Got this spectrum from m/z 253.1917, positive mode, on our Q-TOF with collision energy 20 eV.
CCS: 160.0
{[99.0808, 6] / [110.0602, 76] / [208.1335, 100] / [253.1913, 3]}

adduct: [M+H]+
neutral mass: 252.1838
candidate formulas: C14H24N2O2 (+2.6 ppm), C9H25ClN6 (+6.0 ppm), C7H21FN8O (+8.7 ppm); 5 CHNOPSFCl formulas within 10 ppm
formula: C14H24N2O2
precursor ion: C14H25N2O2+
fragments: 208.1335 C12H18NO2+; 110.0602 C6H8NO+; 99.0808 C6H11O+
smiles: CN(C)C(CNC(=O)CC(C)(C)C)c1ccco1
name: N-[2-(dimethylamino)-2-(furan-2-yl)ethyl]-3,3-dimethylbutanamide
